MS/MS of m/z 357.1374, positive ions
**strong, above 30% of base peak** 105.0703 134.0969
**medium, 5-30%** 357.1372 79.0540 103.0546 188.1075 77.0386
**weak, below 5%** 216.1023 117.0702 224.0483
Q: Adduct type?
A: [M+H]+
Q: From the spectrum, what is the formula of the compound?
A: C20H21ClN2O2
Q: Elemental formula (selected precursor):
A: C20H22ClN2O2+
Q: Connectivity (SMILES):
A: Cc1c(Cl)cccc1NC(=O)C1CC(=O)N(CCc2ccccc2)C1
Q: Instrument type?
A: Bruker timsTOF Pro 2
Q: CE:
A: stepped 20/40/60 eV
Q: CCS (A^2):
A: 185.4
